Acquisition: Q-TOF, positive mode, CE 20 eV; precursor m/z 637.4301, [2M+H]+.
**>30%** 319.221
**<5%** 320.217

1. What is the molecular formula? C16H28F2N2O2
2. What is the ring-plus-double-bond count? 3
